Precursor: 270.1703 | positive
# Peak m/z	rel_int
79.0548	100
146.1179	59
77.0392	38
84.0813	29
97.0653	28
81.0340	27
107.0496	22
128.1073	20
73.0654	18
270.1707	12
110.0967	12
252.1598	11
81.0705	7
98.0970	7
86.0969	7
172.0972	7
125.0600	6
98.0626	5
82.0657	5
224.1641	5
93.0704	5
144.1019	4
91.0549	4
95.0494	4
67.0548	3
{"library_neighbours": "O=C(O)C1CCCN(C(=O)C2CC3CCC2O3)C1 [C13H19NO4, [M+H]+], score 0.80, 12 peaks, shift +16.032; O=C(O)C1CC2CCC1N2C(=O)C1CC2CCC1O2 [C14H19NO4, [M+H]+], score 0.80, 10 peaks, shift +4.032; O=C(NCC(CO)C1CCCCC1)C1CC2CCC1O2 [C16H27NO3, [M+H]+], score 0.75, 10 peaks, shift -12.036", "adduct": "[M+H]+", "candidate_formulas": "C14H23NO4 (+1.2 ppm), C12H25F2NOS (+2.0 ppm), C7H20FN7O3 (+6.9 ppm), C12H20FN5O (-8.0 ppm); 10 CHNOPSFCl formulas within 10 ppm", "formula": "C14H23NO4", "fragments": "146.1179 C7H16NO2+; 97.0653 C6H9O+; 84.0813 C5H10N+; 79.0548 C6H7+; 77.0392 C6H5+", "name": "rac-{6,6-dimethyl-4-[(1R,2S,4S)-7-oxabicyclo[2.2.1]heptane-2-carbonyl]morpholin-2-yl}methanol", "smiles": "CC1(C)CN(C(=O)C2CC3CCC2O3)CC(CO)O1", "instrument": "Bruker timsTOF Pro 2", "collision_energy": "40 eV", "ccs": "162.4"}
